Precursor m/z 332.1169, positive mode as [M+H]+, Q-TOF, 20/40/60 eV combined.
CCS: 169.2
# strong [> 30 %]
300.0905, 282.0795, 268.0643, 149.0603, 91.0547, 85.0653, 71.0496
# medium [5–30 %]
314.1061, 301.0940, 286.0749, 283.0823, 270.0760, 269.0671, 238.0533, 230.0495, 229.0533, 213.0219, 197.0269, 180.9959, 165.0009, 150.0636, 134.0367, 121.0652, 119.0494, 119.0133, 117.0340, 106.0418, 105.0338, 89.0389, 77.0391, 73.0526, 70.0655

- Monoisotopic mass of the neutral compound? 331.1090
- Calculated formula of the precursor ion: C14H22NO6S+
- For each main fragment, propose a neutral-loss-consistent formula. 300.0905 C13H18NO5S+, 282.0795 C13H16NO4S+, 268.0643 C12H14NO4S+, 213.0219 C9H9O4S+, 149.0603 C9H9O2+, 91.0547 C7H7+, 85.0653 C5H9O+, 71.0496 C4H7O+
- Formula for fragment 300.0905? C13H18NO5S+
- Which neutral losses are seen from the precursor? CH4O (methanol) to 300.0905
- Suggest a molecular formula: C14H21NO6S
- Double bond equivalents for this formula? 5
- Detected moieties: ester; alcohol; methoxy; sulfonamide; benzene ring
- Resolved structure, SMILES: COCC(CCO)NS(=O)(=O)c1cccc(C(=O)OC)c1C
